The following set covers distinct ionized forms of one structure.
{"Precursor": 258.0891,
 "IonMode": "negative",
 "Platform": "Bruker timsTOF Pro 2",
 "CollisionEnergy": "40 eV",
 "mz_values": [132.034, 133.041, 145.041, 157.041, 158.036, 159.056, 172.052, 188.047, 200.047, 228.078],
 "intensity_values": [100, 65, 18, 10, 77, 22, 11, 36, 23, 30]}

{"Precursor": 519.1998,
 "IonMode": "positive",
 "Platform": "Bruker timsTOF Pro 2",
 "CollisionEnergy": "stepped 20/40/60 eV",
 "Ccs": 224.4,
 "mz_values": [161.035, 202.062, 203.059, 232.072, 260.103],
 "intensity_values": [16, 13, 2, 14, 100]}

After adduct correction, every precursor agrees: 259.0964 from 258.0891 as [M-H]-; 259.0963 from 519.1998 as [2M+H]+.
{"formula": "C13H13N3O3", "fragments": "from the [M-H]- precursor, 228.078 C12H10N3O2-; 188.047 C9H6N3O2-; 158.036 C8H4N3O-; 133.041 C7H5N2O-; 132.034 C7H4N2O-", "smiles": "O=C(c1ccc2[nH]c(=O)[nH]c2c1)N1CCC12COC2"}
